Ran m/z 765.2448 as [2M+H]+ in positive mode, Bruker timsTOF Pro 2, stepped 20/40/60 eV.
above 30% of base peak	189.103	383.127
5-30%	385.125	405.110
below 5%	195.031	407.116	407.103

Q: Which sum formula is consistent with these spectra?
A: C20H19ClN4O2
Q: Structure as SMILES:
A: c1(NC(C)c2nc(Cc3ccc(Cl)cc3)no2)ccc2c(c1)NC(=O)CC2
